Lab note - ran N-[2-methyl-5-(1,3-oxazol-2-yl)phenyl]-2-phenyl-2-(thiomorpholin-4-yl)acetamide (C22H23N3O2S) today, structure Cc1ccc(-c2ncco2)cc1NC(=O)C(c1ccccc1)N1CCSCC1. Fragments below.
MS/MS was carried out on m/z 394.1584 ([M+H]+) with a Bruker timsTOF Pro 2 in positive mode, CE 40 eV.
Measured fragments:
104.0534 / 0.03 C4H10NS+
164.0539 / 0.18 C9H10NS+
185.0718 / 0.58 C11H9N2O+
192.0851 / 1.00 C11H14NS+
194.0831 / 0.08
213.0666 / 0.51 C12H9N2O2+
263.1181 / 0.22 C17H15N2O+
291.1132 / 0.16 C18H15N2O2+
CCS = 200.1
